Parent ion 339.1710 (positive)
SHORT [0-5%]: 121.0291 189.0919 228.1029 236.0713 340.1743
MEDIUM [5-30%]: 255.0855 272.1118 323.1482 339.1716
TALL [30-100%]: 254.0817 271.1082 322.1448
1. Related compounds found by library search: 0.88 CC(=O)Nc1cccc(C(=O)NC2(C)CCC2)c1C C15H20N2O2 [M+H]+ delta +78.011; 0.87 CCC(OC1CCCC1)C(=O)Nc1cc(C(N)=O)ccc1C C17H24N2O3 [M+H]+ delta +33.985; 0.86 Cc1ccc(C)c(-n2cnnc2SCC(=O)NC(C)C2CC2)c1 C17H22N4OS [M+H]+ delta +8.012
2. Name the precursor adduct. [M+H]+
3. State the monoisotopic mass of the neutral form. 338.1630
4. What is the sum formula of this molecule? C20H22N2O3
5. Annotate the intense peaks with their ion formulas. 322.1448 C20H20NO3+; 271.1082 C15H15N2O3+; 254.0817 C15H12NO3+; 228.1029 C14H14NO2+
6. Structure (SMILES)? c1cc(NC(=O)c2cccc(OC3CCCC3)c2)c(C)c(C(N)=O)c1
7. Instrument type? Bruker timsTOF Pro 2
8. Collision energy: 20 eV
9. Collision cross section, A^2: 193.1
